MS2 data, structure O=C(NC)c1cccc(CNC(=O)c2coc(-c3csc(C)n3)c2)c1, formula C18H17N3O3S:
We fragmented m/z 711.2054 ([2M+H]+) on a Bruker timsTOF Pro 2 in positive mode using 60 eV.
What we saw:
-----
325.0642 / 1.000 = C17H13N2O3S+
192.0120 / 0.065 = C9H6NO2S+
148.0760 / 0.034 = C9H10NO+
-----
Collision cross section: 247.5
